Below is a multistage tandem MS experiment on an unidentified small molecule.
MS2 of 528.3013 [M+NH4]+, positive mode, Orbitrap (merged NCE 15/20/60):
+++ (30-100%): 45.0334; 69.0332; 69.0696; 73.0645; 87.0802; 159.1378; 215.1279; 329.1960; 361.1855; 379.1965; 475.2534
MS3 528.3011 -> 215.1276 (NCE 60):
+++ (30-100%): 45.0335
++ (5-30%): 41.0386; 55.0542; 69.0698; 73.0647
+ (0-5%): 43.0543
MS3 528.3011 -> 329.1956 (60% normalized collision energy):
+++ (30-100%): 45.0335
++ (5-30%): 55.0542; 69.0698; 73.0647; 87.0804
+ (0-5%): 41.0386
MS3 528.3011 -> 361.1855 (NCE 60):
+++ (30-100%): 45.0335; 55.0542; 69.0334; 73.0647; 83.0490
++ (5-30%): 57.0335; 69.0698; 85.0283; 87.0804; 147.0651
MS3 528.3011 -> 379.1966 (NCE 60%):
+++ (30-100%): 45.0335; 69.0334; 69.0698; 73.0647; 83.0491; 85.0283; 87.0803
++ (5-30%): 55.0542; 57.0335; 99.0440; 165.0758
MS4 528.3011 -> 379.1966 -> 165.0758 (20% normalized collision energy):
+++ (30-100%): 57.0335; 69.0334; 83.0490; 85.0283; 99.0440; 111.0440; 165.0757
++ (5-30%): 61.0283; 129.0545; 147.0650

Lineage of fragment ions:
C23H46NO12+ -(C12H27NO8)-> C11H19O4+
C23H46NO12+ -(C6H17NO6)-> C17H29O6+
C23H46NO12+ -(C6H17NO4)-> C17H29O8+
C23H46NO12+ -(C6H15NO3)-> C17H31O9+ -(C11H18O4)-> C6H13O5+
Formula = C23H42O12
Class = Peptidomimetics / Depsipeptides
Smiles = CCC(C)C(O)C(=O)OC(C(=O)OC(C(=O)OCC(O)C(O)C(O)C(O)CO)C(C)CC)C(C)C
